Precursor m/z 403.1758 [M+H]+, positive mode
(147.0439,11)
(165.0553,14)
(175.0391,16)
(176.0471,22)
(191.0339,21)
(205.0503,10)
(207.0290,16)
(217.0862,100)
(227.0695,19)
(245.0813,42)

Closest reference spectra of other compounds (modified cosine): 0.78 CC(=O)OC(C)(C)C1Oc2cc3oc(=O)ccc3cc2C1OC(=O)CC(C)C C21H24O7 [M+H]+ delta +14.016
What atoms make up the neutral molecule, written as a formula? C22H26O7
Structure, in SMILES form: CC(C)C(=O)OC1c2cc3ccc(=O)oc3cc2OC1C(C)(C)OC(=O)C(C)C
MS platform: Orbitrap ID-X
Which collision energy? NCE 60%
